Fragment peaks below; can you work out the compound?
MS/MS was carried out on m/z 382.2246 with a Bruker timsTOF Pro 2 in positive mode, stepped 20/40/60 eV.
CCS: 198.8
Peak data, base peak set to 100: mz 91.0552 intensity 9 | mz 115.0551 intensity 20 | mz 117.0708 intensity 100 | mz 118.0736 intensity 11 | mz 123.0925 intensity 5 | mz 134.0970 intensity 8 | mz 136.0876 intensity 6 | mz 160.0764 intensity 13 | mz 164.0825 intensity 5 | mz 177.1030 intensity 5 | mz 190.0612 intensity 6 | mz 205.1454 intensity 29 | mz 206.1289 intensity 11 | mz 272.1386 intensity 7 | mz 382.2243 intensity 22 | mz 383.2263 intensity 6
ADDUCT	[M+H]+
NEUTRAL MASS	381.2165
PRECURSOR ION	C21H28N5O2+
FRAGMENTS	272.1386 C15H18N3O2+; 206.1289 C11H16N3O+; 205.1454 C11H17N4+; 160.0764 C10H10NO+; 134.0970 C9H12N+; 117.0708 C9H9+; 115.0551 C9H7+; 91.0552 C7H7+
DIAGNOSTIC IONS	91.0552 = benzyl/tropylium
FORMULA	C21H27N5O2
RDBE	11
GROUPS	lactam; urea; benzene ring; pyrazole
SMILES	CC1c2ccccc2CN1C(=O)NC1CCC(=O)NC1c1ccnn1C(C)C
